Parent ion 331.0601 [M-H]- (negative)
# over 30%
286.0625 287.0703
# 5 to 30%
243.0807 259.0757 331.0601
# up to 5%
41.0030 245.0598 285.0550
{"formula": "C20H12O5", "neutral_losses": "CO2 (carbon dioxide) to 287.0703; CH2O2 (formic acid (or H2O + CO)) to 285.0550", "rdbe": "15", "name": "fluorescein", "smiles": "O1C(=O)c2ccccc2C12c1ccc(O)cc1Oc1cc(O)ccc12", "instrument": "Orbitrap ID-X", "collision_energy": "30% (normalized)"}
